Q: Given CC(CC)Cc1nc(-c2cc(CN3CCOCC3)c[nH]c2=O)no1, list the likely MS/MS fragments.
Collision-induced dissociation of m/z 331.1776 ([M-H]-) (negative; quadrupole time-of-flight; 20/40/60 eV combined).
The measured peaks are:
dominant [over 30%]: m/z 147.0430, 233.1041 [C11H13N4O2-], 331.1789 [C17H23N4O3-]
intermediate [5 to 30%]: m/z 146.0360 [C7H4N3O-]
minor [up to 5%]: m/z 92.0390 [C5H4N2-], 234.1012
CCS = 191.8
